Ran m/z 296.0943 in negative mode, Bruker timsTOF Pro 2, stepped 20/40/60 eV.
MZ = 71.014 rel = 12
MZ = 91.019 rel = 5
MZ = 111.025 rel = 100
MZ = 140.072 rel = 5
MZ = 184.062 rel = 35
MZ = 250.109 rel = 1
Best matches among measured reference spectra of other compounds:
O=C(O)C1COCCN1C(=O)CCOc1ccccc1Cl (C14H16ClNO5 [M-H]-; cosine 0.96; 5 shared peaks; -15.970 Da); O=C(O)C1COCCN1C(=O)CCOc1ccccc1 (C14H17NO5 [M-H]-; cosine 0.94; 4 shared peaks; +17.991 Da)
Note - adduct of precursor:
[M-H]-
Formula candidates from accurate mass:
C14H16FNO5 (+1.1 ppm), C12H21F2NOS2 (-5.7 ppm), C14H17ClFN3O (-9.6 ppm); 32 CHNOPSFCl formulas within 10 ppm
Anyone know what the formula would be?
C14H16FNO5
Which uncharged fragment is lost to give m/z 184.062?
C6H5FO
Contained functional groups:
carboxylic acid; amide; benzene ring; morpholine; aryl fluoride
Candidate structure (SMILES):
O=C(O)C1COCCN1C(=O)CCOc1ccccc1F
Common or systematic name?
4-[3-(2-fluorophenoxy)propanoyl]morpholine-3-carboxylic acid
